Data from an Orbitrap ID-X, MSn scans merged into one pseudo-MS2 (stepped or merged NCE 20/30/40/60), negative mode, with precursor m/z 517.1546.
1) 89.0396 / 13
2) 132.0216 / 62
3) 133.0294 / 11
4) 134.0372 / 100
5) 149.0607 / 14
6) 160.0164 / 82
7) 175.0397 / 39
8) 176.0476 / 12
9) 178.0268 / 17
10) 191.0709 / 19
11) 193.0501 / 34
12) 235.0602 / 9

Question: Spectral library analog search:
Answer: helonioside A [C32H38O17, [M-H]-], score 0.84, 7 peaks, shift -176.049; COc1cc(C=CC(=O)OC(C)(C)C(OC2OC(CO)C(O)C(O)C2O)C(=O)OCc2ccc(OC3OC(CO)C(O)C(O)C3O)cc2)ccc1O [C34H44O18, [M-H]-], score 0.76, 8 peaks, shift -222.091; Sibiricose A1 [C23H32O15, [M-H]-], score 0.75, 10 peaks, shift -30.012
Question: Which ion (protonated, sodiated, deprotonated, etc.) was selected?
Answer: [M-H]-
Question: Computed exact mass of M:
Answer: 518.1636
Question: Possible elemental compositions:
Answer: C19H22N10O8 (-0.6 ppm), C18H30Cl2F2N6O5 (-0.8 ppm), C22H30O14 (-3.2 ppm), C28H28ClN4O2P (-3.8 ppm); 251 CHNOPSFCl formulas within 5 ppm
Question: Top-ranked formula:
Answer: C22H30O14
Question: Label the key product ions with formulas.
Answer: 193.0501 C10H9O4-, 191.0709 C11H11O3-, 178.0268 C9H6O4-, 175.0397 C10H7O3-, 160.0164 C9H4O3-, 149.0607 C9H9O2-, 134.0372 C8H6O2-, 132.0216 C8H4O2-
Question: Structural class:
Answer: Phenylpropanoids and polyketides > Cinnamic acids and derivatives > Hydroxycinnamic acids and derivatives
Question: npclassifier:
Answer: Shikimates and Phenylpropanoids; Phenylpropanoids (C6-C3); Cinnamic acids and derivatives
Question: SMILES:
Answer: C1(O)C(COC(=O)C=Cc2ccc(O)c(OC)c2)OC(OC2(CO)OC(CO)C(O)C2O)C(O)C1O
Question: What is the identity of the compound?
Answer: Arillatose B
